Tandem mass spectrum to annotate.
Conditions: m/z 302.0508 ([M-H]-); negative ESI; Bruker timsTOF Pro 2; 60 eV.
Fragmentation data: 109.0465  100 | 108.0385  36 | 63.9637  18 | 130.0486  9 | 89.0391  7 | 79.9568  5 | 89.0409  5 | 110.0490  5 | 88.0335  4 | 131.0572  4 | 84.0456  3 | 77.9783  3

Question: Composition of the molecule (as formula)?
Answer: C12H14FNO5S
Question: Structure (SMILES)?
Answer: O=C(O)C1COCCN1S(=O)(=O)Cc1cccc(F)c1
Question: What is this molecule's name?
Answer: 4-[(3-fluorophenyl)methanesulfonyl]morpholine-3-carboxylic acid
